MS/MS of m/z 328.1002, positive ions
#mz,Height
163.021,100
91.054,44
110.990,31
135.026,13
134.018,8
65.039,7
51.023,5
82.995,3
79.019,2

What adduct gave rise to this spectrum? [M+H]+
Molecular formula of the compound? C18H17NO3S
Inferred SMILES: Cc1ccccc1OCC(=O)NCc1ccc(-c2cccs2)o1
Instrument: Orbitrap ID-X, MSn scans merged into one pseudo-MS2
CE: NCE 20/30/40/60 merged
